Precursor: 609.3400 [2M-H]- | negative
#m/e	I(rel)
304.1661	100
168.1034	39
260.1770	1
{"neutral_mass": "305.1739", "formula": "C16H23N3O3", "fragments": "304.1661 C16H22N3O3-, 168.1034 C9H14NO2-", "smiles": "Cn1nccc1CCC(=O)N1C(C(=O)O)CC2CCCCC21", "instrument": "Bruker timsTOF Pro 2", "collision_energy": "40 eV", "ccs": "246.2"}
